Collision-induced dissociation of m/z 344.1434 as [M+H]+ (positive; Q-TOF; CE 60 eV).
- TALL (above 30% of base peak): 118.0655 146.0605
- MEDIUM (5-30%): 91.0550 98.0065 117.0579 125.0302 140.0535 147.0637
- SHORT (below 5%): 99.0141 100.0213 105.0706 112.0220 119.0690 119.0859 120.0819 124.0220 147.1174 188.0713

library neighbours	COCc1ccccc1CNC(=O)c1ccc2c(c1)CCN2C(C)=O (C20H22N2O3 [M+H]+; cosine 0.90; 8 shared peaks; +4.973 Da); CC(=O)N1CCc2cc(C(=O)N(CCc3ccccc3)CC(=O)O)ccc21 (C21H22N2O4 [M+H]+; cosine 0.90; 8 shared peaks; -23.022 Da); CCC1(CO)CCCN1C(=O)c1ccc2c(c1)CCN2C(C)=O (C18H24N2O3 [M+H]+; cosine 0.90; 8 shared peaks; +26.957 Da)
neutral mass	343.1354
formula	C18H21N3O2S
fragments	146.0605 C9H8NO+; 140.0535 C7H10NS+; 118.0655 C8H8N+; 117.0579 C8H7N+; 91.0550 C7H7+
diagnostic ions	91.0550 = benzyl/tropylium
smiles	CC(=O)N1CCc2cc(C(=O)NC(C)(CC)c3nccs3)ccc21
name	1-acetyl-N-[2-(1,3-thiazol-2-yl)butan-2-yl]-2,3-dihydro-1H-indole-5-carboxamide
